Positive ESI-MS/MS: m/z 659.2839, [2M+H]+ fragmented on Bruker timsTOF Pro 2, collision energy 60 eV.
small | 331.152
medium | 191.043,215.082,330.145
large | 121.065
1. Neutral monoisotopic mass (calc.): 329.1376
2. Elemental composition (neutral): C17H19N3O4
3. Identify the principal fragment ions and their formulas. 330.145 C17H20N3O4+, 215.082 C12H11N2O2+, 191.043 C9H7N2O3+, 121.065 C8H9O+
4. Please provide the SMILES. COc1ccc(Cn2cc(C(=O)N3CCC(C(=O)O)C3)cn2)cc1
